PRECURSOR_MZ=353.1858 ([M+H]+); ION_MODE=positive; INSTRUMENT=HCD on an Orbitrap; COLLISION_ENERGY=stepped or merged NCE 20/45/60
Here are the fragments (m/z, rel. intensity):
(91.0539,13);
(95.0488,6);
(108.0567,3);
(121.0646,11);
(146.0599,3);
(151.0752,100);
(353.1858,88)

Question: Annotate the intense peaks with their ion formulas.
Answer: 151.0752 C9H11O2+; 121.0646 C8H9O+; 95.0488 C6H7O+; 91.0539 C7H7+
Question: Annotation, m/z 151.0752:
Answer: C9H11O2+
Question: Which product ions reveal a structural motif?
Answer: 91.0539 = benzyl/tropylium
Question: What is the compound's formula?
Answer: C21H24N2O3
Question: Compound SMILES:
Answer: COc1cc(CN2CCCC(c3nc4ccccc4o3)C2)cc(OC)c1
